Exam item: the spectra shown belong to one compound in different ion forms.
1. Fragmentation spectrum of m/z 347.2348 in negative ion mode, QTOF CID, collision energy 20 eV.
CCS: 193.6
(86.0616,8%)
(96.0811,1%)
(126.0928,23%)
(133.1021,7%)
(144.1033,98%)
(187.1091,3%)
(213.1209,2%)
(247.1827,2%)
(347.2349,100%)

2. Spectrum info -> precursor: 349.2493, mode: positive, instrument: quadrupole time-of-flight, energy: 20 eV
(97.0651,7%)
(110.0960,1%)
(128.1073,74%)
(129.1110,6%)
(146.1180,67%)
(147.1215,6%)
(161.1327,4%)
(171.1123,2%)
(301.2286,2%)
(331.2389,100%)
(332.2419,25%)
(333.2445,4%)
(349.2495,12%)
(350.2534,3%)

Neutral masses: 348.2421 from 347.2348 as [M-H]-, 348.2420 from 349.2493 as [M+H]+.
1. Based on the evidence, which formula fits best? C20H32N2O3
2. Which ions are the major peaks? from the [M+H]+ precursor, 331.2389 C20H31N2O2+, 161.1327 C12H17+, 146.1180 C7H16NO2+, 128.1073 C7H14NO+, 97.0651 C6H9O+
3. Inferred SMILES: CC(Cc1ccc(C(C)C)cc1)NC(=O)N(C)CC1(O)CCOCC1
